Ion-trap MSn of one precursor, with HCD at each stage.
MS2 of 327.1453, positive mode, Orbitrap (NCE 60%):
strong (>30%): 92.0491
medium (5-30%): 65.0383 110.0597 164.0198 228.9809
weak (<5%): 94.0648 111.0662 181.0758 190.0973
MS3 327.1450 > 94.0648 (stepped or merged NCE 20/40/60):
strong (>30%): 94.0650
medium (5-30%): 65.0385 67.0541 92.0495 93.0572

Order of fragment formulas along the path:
C17H19N4O3+ -(C11H11N3O3)-> C6H8N+
The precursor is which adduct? [M+H]+
Write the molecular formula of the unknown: C17H18N4O3
Which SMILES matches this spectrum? O=C(NCc1ccnc(N2CCCC2=O)c1)OCc1cccnc1
